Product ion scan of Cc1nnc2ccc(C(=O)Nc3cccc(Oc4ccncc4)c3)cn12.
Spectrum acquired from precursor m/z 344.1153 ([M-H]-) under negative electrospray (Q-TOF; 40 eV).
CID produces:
Major, above 30% of base peak: [132.0569 [C7H6N3-]]
Moderate, 5-30%: [211.0511 [C12H7N2O2-] 91.0298]
Minor, below 5%: [344.1129 [C19H14N5O2-] 103.0300 [C6H3N2-] 94.0300 [C5H4NO-] 92.0379]
Ion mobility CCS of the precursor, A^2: 190.3
